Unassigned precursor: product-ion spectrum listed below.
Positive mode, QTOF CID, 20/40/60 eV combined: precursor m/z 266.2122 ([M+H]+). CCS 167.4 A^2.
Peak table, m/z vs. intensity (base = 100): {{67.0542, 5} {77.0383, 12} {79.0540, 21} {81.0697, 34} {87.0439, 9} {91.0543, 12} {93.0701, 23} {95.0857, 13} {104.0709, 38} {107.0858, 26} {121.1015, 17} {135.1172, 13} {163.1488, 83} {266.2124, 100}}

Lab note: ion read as [M+H]+, so M = 266.2122 - 1.0073 = 265.2049 Da.
Q: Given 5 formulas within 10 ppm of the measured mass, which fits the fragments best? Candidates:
C9H27N7S +0.2 ppm, 0%
C13H28FNO3 -1.5 ppm, 12%
C16H27NO2 +2.8 ppm, 89%
C9H24FN7O +8.6 ppm, 42%
Fragment-based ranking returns C16H27NO2; error = +2.8 ppm, RDBE = 4.
Working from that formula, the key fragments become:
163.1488 C12H19+, loss of C4H9NO2
107.0858 C8H11+, loss of C8H17NO2
104.0709 C4H10NO2+, loss of C12H18
93.0701 C7H9+, loss of C9H19NO2
81.0697 C6H9+, loss of C10H19NO2
The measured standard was N-[1-(adamantan-1-yl)ethyl]-3-methoxypropanamide (C16H27NO2), SMILES COCCC(=O)NC(C)C12CC3CC(CC(C3)C1)C2.
